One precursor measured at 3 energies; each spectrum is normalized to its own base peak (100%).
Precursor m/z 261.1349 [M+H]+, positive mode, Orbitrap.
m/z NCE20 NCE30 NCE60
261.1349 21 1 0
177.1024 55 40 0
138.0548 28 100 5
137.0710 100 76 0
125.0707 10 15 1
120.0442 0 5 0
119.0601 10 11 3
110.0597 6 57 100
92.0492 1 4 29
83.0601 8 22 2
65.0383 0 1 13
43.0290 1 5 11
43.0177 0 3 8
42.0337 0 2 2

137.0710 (C7H9N2O+) dominates at low energy and 110.0597 (C6H8NO+) at high energy.
fragments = 177.1024 C10H13N2O+, 137.0710 C7H9N2O+, 125.0707 C6H9N2O+, 119.0601 C7H7N2+, 110.0597 C6H8NO+, 92.0492 C6H6N+, 83.0601 C4H7N2+, 43.0290 CH3N2+
formula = C13H16N4O2
smiles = Cc1cccc(C(=O)NC(C)(C)c2noc(C)n2)n1
name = 6-methyl-N-[2-(5-methyl-1,2,4-oxadiazol-3-yl)propan-2-yl]pyridine-2-carboxamide
